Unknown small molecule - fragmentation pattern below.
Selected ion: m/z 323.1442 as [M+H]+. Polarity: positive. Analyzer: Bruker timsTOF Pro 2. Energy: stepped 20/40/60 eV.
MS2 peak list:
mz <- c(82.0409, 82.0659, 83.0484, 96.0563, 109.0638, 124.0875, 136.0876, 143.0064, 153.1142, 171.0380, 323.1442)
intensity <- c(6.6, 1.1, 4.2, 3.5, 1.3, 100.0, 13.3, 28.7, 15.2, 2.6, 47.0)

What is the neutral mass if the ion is [M+H]+? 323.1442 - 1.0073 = 322.1369 Da.
Taking C16H20ClFN4 from the 42 candidates at 10 ppm (+2.7 ppm error, RDBE 8).
Interpreting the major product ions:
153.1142 C7H13N4+, loss of C9H8ClF
143.0064 C7H5ClF+, loss of C9H16N4
136.0876 C7H10N3+, loss of C9H11ClFN
124.0875 C6H10N3+, loss of C10H11ClFN
96.0563 C4H6N3+, loss of C12H15ClFN
83.0484 C3H5N3+, loss of C13H16ClFN
82.0409 C3H4N3+, loss of C13H17ClFN
Product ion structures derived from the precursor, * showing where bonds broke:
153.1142 *NCc1nnc2n1CCCC2
143.0064 *C(*)c1cccc(Cl)c1F
136.0876 *Cc1nnc2n1CCCC2
124.0875 *c1nnc2n1CCCC2
On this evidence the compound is [1-(3-chloro-2-fluorophenyl)propyl]({5H,6H,7H,8H-[1,2,4]triazolo[4,3-a]pyridin-3-yl}methyl)amine (C16H20ClFN4), SMILES c1cc(Cl)c(F)c(C(CC)NCc2nnc3n2CCCC3)c1.
